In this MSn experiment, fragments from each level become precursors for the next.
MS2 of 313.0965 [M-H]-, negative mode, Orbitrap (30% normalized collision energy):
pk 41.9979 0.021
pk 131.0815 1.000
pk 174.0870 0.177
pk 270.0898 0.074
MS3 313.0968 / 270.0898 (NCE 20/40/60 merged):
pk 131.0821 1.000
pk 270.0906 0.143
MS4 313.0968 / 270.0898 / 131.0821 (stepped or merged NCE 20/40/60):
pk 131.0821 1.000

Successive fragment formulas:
C12H17N4O4S-, minus CHNO gives C11H16N3O3S-, minus C6H5NOS gives C5H11N2O2-
Formula: C12H18N4O4S
Smiles: Cc1nc(CC(=O)NC(CCCNC(N)=O)C(=O)O)cs1
